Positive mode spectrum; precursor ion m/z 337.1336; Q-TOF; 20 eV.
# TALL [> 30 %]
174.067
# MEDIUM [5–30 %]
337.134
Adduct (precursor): [M+H]+
Which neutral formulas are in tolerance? C15H20N4O3S (+2.1 ppm), C12H24ClF3N2OS (+3.9 ppm), C17H18F2N2O3 (-6.6 ppm); 65 CHNOPSFCl formulas within 10 ppm
From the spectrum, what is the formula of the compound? C15H20N4O3S
Product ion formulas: 174.067 C9H8N3O+
Structural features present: amide; sulfone; pyrazole
Structure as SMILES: n1cc(-c2c[nH]cc2C(=O)N2CCS(=O)(=O)CC(C)C2)cn1C
